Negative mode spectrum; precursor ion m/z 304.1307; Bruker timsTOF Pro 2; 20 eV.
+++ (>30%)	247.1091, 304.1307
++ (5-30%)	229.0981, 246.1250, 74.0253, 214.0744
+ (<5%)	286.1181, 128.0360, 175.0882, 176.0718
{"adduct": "[M-H]-", "neutral_mass": "305.1376", "formula": "C15H19N3O4", "precursor_ion": "C15H18N3O4-", "fragments": "247.1091 C13H15N2O3-; 246.1250 C13H16N3O2-; 229.0981 C13H13N2O2-; 214.0744 C12H10N2O2-; 74.0253 C2H4NO2-", "smiles": "CC(NC(=O)COc1ccc(N2CCCC2=O)cc1)C(N)=O"}
